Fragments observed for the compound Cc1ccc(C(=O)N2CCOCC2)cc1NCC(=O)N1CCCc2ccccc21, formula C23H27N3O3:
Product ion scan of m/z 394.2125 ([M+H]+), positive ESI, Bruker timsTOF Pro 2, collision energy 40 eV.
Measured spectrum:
strong (>30%): 233.129 [C13H17N2O2+]
medium (5-30%): 307.145 [C19H19N2O2+] 148.076 [C9H10NO+] 146.060 [C9H8NO+] 134.097 [C9H12N+] 132.081 [C9H10N+] 120.081 [C8H10N+] 118.065 [C8H8N+]
weak (<5%): 251.155 [C17H19N2+] 223.129 106.065 [C7H8N+]
